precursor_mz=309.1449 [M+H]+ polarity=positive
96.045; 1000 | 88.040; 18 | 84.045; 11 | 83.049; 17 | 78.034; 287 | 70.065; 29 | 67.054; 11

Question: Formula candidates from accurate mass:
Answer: C15H20N2O5 (+1.3 ppm), C12H21FN2O6 (-2.4 ppm), C10H21ClN6O3 (+4.1 ppm), C13H17FN6O2 (-6.7 ppm); 33 CHNOPSFCl formulas within 10 ppm
Question: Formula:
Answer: C15H20N2O5
Question: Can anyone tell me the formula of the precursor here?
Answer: C15H21N2O5+
Question: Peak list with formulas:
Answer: 96.045 C5H6NO+, 78.034 C5H4N+
Question: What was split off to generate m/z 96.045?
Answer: C10H15NO4
Question: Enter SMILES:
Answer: O=C(O)CN(C(=O)CCn1ccccc1=O)C1CCOCC1
Question: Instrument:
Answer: Bruker timsTOF Pro 2
Question: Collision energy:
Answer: 60 eV
Question: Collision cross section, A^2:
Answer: 169.2
